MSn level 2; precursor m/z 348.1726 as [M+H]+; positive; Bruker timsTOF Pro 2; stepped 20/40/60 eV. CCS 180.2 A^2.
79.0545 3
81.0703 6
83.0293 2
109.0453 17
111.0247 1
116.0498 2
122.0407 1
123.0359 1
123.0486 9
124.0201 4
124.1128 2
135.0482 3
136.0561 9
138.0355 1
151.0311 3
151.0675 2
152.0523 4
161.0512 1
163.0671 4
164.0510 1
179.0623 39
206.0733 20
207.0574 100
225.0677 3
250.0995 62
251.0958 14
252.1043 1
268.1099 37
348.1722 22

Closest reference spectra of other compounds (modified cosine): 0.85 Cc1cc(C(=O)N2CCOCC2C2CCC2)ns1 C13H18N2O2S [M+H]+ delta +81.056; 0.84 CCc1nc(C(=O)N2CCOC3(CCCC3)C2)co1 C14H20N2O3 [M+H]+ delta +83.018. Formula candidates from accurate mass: C10H24ClF2N7O2 (+1.5 ppm), C18H22FN3O3 (+2.3 ppm), C16H30NO3PS (-8.9 ppm); 51 CHNOPSFCl formulas within 10 ppm. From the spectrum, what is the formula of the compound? C18H22FN3O3. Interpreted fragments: 268.1099 C12H15FN3O3+, 250.0995 C12H13FN3O2+, 207.0574 C10H8FN2O2+, 206.0733 C10H9FN3O+, 179.0623 C9H8FN2O+, 136.0561 C8H7FN+, 123.0486 C7H6FN+, 109.0453 C7H6F+. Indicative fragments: 109.0453 = fluorobenzyl. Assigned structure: O=C1NCCN1c1ccc(F)c(C(=O)N2CCOCC23CCCC3)c1.
